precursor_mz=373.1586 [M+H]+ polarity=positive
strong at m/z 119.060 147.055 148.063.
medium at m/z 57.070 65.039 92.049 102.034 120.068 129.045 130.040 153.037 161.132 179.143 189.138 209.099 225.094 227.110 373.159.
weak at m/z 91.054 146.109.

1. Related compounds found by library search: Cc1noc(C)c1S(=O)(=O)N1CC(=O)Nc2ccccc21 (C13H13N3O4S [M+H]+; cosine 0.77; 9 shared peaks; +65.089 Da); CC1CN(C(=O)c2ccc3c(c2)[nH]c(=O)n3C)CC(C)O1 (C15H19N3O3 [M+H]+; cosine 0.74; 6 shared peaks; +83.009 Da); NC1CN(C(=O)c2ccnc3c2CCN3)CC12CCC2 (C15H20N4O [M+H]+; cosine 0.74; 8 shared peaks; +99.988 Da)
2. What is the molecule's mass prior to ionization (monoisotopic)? 372.1508
3. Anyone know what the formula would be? C20H24N2O3S
4. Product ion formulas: 148.063 C8H8N2O+, 147.055 C8H7N2O+, 119.060 C7H7N2+
5. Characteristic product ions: 57.070 = butyl cation
6. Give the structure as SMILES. Cc1cc(C(C)(C)C)cc(C)c1S(=O)(=O)N1CC(=O)Nc2ccccc21
7. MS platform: Orbitrap ID-X, MSn scans merged into one pseudo-MS2
8. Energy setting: stepped or merged NCE 15/20/40/60
